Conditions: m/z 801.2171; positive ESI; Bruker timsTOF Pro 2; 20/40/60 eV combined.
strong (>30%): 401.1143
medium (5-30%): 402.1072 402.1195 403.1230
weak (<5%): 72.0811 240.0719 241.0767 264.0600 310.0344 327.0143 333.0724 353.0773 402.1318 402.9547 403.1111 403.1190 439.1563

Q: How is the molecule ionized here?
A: [2M+H]+
Q: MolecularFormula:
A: C18H19F3N2O3S
Q: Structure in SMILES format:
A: CCN(CC)S(=O)(=O)c1ccc(C(=O)Nc2cccc(C(F)(F)F)c2)cc1
